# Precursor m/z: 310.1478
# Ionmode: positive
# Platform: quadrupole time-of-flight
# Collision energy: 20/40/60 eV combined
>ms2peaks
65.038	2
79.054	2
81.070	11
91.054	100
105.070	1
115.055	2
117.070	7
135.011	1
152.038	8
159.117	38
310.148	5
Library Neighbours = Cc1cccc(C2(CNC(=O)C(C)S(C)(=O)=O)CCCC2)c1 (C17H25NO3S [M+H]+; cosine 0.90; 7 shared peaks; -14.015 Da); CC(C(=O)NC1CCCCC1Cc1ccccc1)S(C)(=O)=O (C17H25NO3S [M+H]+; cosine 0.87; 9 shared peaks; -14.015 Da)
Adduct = [M+H]+
Neutral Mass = 309.1399
Candidate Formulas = C16H23NO3S (+2.1 ppm), C12H22F2N3O2P (-4.0 ppm), C9H17F6N5 (+5.5 ppm), C13H27NO3S2 (-8.8 ppm), C13H25Cl2N3O (+9.9 ppm); 25 CHNOPSFCl formulas within 10 ppm
Formula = C16H23NO3S
Fragments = 159.117 C12H15+, 152.038 C4H10NO3S+, 117.070 C9H9+, 91.054 C7H7+, 81.070 C6H9+
Smiles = CC(C(=O)NC1CCCCC1c1ccccc1)S(C)(=O)=O
Name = 2-methanesulfonyl-N-(2-phenylcyclohexyl)propanamide
